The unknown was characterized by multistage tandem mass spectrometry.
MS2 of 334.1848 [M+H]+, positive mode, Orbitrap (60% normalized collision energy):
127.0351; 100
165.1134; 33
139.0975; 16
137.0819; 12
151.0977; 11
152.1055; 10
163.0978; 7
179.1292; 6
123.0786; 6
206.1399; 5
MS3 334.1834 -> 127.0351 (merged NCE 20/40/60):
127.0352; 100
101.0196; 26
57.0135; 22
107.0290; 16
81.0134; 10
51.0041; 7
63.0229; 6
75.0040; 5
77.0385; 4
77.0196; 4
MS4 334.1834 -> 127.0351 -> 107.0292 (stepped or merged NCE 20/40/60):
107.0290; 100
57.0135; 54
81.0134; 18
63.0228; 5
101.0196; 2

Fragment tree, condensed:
C17H22F2N5+ -(C10H17N5)-> C7H5F2+ -(FH)-> C7H4F+
1. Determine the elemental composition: C17H21F2N5
2. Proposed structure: n1ccc(N2CCN(Cc3ccc(F)cc3F)CC2)nc1NCC
3. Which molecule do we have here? 4-{4-[(2,4-difluorophenyl)methyl]piperazin-1-yl}-N-ethylpyrimidin-2-amine
